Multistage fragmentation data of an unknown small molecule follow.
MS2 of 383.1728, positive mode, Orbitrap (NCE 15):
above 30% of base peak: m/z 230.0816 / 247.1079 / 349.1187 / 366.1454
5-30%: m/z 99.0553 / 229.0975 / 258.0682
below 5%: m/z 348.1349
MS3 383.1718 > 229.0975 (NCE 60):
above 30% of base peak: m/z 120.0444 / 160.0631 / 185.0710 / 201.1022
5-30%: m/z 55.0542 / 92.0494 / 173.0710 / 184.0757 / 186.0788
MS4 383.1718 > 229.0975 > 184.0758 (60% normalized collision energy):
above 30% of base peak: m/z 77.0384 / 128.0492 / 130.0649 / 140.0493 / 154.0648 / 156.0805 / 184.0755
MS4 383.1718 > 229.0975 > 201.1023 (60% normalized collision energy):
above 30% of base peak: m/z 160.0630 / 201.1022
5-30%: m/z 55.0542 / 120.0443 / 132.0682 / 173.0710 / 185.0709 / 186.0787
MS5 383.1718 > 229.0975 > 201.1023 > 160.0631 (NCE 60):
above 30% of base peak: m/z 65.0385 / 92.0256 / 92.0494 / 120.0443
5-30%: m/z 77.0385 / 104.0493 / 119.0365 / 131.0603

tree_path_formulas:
C20H23N4O4+ -(C7H10N2O2)-> C13H13N2O2+ -(CH3NO)-> C12H10NO+
C20H23N4O4+ -(C7H10N2O2)-> C13H13N2O2+ -(CO)-> C12H13N2O+ -(C3H5)-> C9H8N2O+
{"adduct": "[M+H]+", "formula": "C20H22N4O4", "smiles": "NC(=O)c1ccccc1NC(=O)CCCCC(=O)Nc1ccccc1C(N)=O"}
